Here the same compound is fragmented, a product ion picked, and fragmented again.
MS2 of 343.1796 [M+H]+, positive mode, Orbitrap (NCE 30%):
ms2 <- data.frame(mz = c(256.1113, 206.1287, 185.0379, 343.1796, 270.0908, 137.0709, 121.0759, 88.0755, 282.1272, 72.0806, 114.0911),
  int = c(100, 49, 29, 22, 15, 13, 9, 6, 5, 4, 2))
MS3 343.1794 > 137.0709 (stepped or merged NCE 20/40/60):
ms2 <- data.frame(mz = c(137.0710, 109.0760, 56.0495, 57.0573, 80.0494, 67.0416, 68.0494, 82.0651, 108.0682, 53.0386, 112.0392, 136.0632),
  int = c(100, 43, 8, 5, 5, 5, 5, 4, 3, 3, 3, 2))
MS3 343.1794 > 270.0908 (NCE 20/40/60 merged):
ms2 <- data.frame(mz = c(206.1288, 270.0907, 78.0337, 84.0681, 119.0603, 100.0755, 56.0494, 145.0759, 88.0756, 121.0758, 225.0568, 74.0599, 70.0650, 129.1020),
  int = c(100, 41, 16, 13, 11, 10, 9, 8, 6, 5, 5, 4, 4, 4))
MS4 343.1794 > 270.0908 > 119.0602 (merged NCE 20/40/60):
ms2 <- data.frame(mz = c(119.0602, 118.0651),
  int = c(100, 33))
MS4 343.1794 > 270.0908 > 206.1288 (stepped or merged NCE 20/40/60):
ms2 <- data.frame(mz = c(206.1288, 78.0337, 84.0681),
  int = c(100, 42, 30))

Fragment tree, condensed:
C15H27N4O3S+ -(C4H11N)-> C11H16N3O3S+ -(C4H9NO3S)-> C7H7N2+
C15H27N4O3S+ -(C4H11N)-> C11H16N3O3S+ -(O2S)-> C11H16N3O+
1. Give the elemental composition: C15H26N4O3S
2. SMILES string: CCN(CC)S(=O)(=O)c1ccc(N2CCN(CCO)CC2)nc1
